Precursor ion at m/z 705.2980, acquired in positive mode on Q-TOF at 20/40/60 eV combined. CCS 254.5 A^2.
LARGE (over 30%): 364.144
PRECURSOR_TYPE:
[2M+Na]+
Which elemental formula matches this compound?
C19H20FN3O2
